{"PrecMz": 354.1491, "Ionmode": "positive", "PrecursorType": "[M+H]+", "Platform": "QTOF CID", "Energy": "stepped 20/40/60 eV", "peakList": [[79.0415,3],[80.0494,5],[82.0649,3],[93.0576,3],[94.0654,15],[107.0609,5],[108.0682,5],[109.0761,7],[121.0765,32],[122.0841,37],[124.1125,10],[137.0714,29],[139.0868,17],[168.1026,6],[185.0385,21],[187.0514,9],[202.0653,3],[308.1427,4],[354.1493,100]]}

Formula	C16H23N3O4S
Groups	carboxylic acid; aniline nitrogen; sulfonamide; pyridine; pyrrolidine
Smiles	CN(C)c1ccc(S(=O)(=O)N2C(C(=O)O)CC3CCCCC32)cn1
